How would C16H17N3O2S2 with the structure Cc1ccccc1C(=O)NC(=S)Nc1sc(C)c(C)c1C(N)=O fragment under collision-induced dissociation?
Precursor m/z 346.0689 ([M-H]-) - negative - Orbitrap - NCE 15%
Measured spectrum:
MINOR at m/z 134.0604 [C8H8NO-], 312.0804.
INTERMEDIATE at m/z 57.9751 [CNS-], 169.0433 [C7H9N2OS-], 346.0680 [C16H16N3O2S2-].
DOMINANT at m/z 210.9995 [C8H7N2OS2-].
